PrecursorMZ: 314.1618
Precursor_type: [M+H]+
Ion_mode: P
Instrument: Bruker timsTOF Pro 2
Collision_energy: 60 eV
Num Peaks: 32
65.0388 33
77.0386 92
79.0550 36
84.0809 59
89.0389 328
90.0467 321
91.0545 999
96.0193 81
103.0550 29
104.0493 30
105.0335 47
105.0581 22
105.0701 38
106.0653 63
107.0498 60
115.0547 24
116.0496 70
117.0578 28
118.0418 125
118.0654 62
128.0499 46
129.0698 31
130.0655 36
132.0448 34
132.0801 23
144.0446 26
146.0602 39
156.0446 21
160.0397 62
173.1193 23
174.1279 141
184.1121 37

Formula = C16H19N5O2
Smiles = O=C(NCc1ccc(C(=O)N2CCCCC2)cc1)c1c[nH]nn1
Name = N-{[4-(piperidine-1-carbonyl)phenyl]methyl}-1H-1,2,3-triazole-4-carboxamide
